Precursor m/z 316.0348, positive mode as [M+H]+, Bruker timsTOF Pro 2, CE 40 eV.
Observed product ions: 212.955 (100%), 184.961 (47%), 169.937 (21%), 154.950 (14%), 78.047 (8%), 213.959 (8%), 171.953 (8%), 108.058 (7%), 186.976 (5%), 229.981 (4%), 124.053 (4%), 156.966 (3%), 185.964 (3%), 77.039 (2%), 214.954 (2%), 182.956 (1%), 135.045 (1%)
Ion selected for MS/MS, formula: C13H16BrFNO2+. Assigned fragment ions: 229.981 C8H9BrNO2+, 212.955 C8H6BrO2+. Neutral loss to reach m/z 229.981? C5H7F. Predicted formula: C13H15BrFNO2. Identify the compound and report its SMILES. COc1ccc(Br)c(C(=O)NC2CCCC2F)c1.
